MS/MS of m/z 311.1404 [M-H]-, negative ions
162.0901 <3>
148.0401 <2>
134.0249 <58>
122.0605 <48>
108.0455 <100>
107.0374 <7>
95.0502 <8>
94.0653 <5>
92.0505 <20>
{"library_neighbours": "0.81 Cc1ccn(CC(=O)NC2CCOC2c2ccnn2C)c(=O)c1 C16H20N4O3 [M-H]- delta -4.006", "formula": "C18H20N2O3", "fragments": "134.0249 C7H4NO2-, 122.0605 C7H8NO-, 108.0455 C6H6NO-, 107.0374 C6H5NO-, 95.0502 C6H7O-, 94.0653 C6H8N-, 92.0505 C6H6N-", "smiles": "C=CCCOc1cccc(NC(=O)Cn2ccc(C)cc2=O)c1", "name": "N-[3-(but-3-en-1-yloxy)phenyl]-2-(4-methyl-2-oxo-1,2-dihydropyridin-1-yl)acetamide", "instrument": "Bruker timsTOF Pro 2", "collision_energy": "40 eV", "ccs": "185.0"}
